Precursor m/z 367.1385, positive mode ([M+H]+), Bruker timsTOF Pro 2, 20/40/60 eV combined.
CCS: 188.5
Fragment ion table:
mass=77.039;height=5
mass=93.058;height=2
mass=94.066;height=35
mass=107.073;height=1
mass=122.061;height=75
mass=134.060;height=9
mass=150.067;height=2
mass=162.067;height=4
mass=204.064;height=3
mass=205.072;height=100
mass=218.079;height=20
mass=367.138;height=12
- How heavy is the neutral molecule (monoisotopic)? 366.1304
- Base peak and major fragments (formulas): 218.079 C10H11F3NO+, 134.060 C8H8NO+, 94.066 C6H8N+, 77.039 C6H5+
- Which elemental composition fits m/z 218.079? C10H11F3NO+
- For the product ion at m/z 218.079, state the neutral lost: C7H7N3O
- Composition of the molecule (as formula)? C17H17F3N4O2
- What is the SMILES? Cc1ccc(NCc2cc(-c3cnn(C)c3)no2)c(OCC(F)(F)F)c1
